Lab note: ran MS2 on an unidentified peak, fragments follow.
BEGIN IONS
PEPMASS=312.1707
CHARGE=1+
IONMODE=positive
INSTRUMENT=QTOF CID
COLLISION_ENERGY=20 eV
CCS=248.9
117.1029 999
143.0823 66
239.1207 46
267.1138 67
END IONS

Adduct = [M+H]+
Formula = C15H22FN3O3
Smiles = CCNC(=O)C(C)NC(=O)NC(C)COc1ccc(F)cc1
Name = N-ethyl-2-({[1-(4-fluorophenoxy)propan-2-yl]carbamoyl}amino)propanamide
